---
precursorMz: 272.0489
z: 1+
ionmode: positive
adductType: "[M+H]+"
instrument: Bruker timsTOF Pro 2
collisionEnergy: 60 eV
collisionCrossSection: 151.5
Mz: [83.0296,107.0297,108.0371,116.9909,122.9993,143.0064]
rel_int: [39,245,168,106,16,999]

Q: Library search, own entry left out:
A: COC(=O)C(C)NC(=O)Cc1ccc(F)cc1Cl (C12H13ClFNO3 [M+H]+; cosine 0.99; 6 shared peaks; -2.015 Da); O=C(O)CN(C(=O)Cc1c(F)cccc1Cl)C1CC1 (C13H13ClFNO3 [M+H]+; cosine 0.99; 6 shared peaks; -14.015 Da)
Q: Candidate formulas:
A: C12H11ClFNO3 (+1.8 ppm), C9H12ClF2NO4 (-2.5 ppm), C15H10ClNO2 (+6.0 ppm), C18H6FNO (-6.3 ppm); 31 CHNOPSFCl formulas within 10 ppm
Q: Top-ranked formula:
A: C12H11ClFNO3
Q: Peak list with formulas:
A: 143.0064 C7H5ClF+; 108.0371 C7H5F+; 107.0297 C7H4F+
Q: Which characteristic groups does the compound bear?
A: carboxylic acid, amide, benzene ring, aryl fluoride, aryl chloride
Q: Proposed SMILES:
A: C1CC1(NC(=O)Cc1c(F)cccc1Cl)C(=O)O
